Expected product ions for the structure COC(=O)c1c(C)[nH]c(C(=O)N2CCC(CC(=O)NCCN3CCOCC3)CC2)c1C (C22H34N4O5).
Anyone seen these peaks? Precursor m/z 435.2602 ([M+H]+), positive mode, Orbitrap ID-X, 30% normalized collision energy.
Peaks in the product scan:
435.2609/3 "C22H35N4O5+"
256.2022/100 "C13H26N3O2+"
238.1916/5 "C13H24N3O+"
180.0656/2 "C9H10NO3+"
169.1335/9 "C9H17N2O+"
131.1177/9 "C6H15N2O+"
126.0911/5 "C7H12NO+"
114.0911/9 "C6H12NO+"
